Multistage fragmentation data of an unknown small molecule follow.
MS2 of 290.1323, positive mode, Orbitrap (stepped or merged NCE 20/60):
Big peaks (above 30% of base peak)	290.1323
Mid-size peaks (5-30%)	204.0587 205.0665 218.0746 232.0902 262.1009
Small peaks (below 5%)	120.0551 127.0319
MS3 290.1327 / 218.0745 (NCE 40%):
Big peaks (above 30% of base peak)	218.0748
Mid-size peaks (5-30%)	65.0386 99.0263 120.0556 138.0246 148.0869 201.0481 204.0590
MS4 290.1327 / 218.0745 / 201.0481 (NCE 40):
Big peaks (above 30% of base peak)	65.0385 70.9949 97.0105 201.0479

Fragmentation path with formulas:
C15H20N3OS+, minus C4H8O gives C11H12N3S+, minus H3N gives C11H9N2S+
Which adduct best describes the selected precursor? [M+H]+
Which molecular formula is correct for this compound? C15H19N3OS
Connectivity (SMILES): CCNc1cc(-c2nc(C3CCOCC3)cs2)ccn1
